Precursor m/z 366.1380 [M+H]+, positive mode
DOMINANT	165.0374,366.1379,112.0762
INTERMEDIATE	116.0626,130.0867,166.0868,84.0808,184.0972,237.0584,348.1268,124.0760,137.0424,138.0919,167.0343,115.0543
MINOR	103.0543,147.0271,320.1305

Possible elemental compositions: C18H23NO5S (+2.8 ppm), C14H23NO10 (-4.0 ppm), C10H20ClN9O4 (-5.4 ppm); 85 CHNOPSFCl formulas within 10 ppm. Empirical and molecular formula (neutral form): C18H23NO5S. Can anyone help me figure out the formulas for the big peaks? 237.0584 C12H13O3S+; 184.0972 C9H14NO3+; 166.0868 C9H12NO2+; 165.0374 C9H9OS+; 130.0867 C6H12NO2+; 116.0626 C9H8+; 112.0762 C6H10NO+; 84.0808 C5H10N+. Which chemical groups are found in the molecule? carboxylic acid; amide; sulfone; benzene ring; piperidine. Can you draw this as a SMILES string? O=C(O)C1CCCN(C(=O)CCS(=O)(=O)c2ccc3c(c2)CCC3)C1. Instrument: Bruker timsTOF Pro 2. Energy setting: stepped 20/40/60 eV. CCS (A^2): 187.6.
